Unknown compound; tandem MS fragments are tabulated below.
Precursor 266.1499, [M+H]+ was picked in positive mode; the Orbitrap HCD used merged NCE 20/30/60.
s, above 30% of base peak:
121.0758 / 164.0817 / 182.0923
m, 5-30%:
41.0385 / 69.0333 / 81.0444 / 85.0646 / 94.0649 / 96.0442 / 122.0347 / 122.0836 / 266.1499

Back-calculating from [M+H]+, 266.1499 - 1.0073 yields a neutral mass of 265.1426 Da.
Candidates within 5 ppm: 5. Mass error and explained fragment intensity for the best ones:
C13H19N3O3 -0.1 ppm, 100%
C11H21F2N3S +0.7 ppm, 17%
C8H20ClN7O +3.2 ppm, 27%
C7H20N7O2P +3.8 ppm, 76%
C10H20FN3O4 -4.4 ppm, 10%
Formula C13H19N3O3 matches the most product ion signal (-0.1 ppm, 6 rings plus double bonds).
Annotated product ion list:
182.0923 C8H12N3O2+, loss of C5H8O
164.0817 C8H10N3O+, loss of C5H10O2
121.0758 C7H9N2+, loss of C6H11NO3
96.0442 C5H6NO+, loss of C8H14N2O2
94.0649 C6H8N+, loss of C7H12N2O3
Pretty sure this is O=C(NOC1CCCCO1)C1CCCn2nccc21 - formula checks out as C13H19N3O3.
